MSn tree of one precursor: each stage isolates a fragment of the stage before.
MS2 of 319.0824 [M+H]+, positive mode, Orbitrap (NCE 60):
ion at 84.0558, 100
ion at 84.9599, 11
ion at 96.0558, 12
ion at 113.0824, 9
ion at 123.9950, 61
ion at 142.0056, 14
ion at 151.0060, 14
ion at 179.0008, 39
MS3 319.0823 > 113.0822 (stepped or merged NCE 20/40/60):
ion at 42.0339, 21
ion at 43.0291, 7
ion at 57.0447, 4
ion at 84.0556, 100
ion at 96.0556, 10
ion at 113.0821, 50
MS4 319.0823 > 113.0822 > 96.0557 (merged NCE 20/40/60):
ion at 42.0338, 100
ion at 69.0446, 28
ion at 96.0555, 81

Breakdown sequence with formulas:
C12H12ClN8O+ -(C8H3ClN4O)-> C4H9N4+ -(H3N)-> C4H6N3+
formula	C12H11ClN8O
smiles	Cn1cnnc1CNC(=O)c1ccc(-n2cnnn2)cc1Cl
